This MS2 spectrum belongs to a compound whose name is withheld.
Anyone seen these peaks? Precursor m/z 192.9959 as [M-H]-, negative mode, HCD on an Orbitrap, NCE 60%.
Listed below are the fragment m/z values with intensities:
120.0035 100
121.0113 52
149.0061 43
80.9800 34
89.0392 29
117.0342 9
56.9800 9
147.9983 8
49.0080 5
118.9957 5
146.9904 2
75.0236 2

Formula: C9H6O3S
Smiles: Oc1cc(C(=O)O)cc2sccc12
